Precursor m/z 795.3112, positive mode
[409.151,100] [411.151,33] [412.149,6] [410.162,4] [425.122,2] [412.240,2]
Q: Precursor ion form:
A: [2M+Na]+
Q: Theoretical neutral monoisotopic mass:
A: 386.1622
Q: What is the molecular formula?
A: C19H23ClN6O
Q: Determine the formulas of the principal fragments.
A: 409.151 C19H23ClN6NaO+
Q: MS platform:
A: Bruker timsTOF Pro 2
Q: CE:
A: 20 eV
Q: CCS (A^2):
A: 278.3
